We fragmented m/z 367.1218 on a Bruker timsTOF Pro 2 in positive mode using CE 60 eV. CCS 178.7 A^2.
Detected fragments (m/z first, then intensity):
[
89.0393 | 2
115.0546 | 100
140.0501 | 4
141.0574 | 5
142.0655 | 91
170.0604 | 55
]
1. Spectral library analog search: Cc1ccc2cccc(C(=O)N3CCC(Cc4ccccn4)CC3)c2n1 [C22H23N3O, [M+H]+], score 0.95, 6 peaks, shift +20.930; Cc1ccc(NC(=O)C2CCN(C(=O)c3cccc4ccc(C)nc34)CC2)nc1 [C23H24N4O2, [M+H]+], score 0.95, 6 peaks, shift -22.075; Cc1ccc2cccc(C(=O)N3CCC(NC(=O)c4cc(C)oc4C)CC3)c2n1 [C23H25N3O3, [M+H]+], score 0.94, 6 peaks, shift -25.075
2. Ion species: [M+H]+
3. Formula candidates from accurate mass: C21H19ClN2O2 (+2.8 ppm), C14H21F3N4S2 (-4.0 ppm), C22H22OS2 (+9.1 ppm), C13H26Cl2F2N2OS (+9.4 ppm); 120 CHNOPSFCl formulas within 10 ppm
4. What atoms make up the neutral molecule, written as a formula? C21H19ClN2O2
5. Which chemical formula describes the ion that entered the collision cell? C21H20ClN2O2+
6. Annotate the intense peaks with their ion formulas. 170.0604 C11H8NO+, 142.0655 C10H8N+, 115.0546 C9H7+
7. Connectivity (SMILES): Cc1ccc2cccc(C(=O)N3CCOC(c4cccc(Cl)c4)C3)c2n1
